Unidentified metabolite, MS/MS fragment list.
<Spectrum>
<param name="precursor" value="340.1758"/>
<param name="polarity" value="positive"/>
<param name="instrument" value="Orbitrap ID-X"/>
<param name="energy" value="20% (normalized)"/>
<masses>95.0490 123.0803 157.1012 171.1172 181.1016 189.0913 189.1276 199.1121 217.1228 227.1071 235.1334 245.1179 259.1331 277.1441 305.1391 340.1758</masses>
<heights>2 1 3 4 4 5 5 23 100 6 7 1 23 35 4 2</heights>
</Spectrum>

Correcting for [M+NH4]+, the parent compound comes out at 340.1758 - 18.0338 = 322.1420 Da.
19 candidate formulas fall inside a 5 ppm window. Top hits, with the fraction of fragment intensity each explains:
C17H22O6 +1.0 ppm, 73%
C18H18N4O2 -3.1 ppm, 69%
C9H20FN8O2P -3.5 ppm, 69%
C12H23ClN4O4 +3.7 ppm, 48%
C11H23N4O5P +4.2 ppm, 69%
Alternative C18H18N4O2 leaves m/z 235.1334 unexplained; C17H22O6 annotates it as C14H19O3+.
Fragment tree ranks C17H22O6 first (+1.0 ppm, RDBE 7).
Breaking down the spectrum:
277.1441 C16H21O4+, loss of CH5NO2
259.1331 C16H19O3+, loss of CH7NO3
235.1334 C14H19O3+, loss of C3H7NO3
217.1228 C14H17O2+, loss of C3H9NO4
199.1121 C14H15O+, loss of C3H11NO5
Pieces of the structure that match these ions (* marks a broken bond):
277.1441 *C1C2C(=C)C(O)CC2C(=C)CCC1C(*)(O)COC(C)=O
Natural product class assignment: Terpenoids > Sesquiterpenoids > Guaiane sesquiterpenoids
Compound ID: Solstitialin A 13-acetate; molecular formula C17H22O6; SMILES C=C1CCC2C(OC(=O)C2(O)COC(C)=O)C2C(=C)C(O)CC12
